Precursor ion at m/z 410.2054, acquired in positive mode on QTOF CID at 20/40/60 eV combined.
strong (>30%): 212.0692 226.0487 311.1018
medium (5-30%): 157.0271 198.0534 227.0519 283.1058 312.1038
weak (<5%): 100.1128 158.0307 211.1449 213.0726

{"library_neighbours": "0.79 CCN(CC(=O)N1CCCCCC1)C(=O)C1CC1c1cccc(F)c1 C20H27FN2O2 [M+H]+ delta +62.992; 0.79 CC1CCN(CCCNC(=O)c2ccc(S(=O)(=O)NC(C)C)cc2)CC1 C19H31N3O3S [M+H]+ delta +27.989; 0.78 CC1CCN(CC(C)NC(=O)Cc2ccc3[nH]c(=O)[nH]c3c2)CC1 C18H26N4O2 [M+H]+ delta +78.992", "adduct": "[M+H]+", "formula": "C21H26F3N3O2", "fragments": "311.1018 C15H14F3N2O2+, 283.1058 C14H14F3N2O+, 226.0487 C11H7F3NO+, 198.0534 C10H7F3N+", "groups": "amide; benzene ring; indole; trifluoromethyl", "smiles": "CCN(CC(=O)N1CCCCCC1)C(=O)c1cc2cc(C(F)(F)F)ccc2n1C", "name": "N-[2-(azepan-1-yl)-2-oxoethyl]-N-ethyl-1-methyl-5-(trifluoromethyl)-1H-indole-2-carboxamide"}
